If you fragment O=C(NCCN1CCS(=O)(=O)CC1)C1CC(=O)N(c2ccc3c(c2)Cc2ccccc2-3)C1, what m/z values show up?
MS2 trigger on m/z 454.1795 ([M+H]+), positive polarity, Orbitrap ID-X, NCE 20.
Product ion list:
mz,intensity,formula
126.0549,25,C6H8NO2+
162.0583,7,C6H12NO2S+
194.0964,100,C14H12N+
261.0905,33,C10H17N2O4S+
319.1443,13,C20H19N2O2+
454.1792,63,C24H28N3O4S+
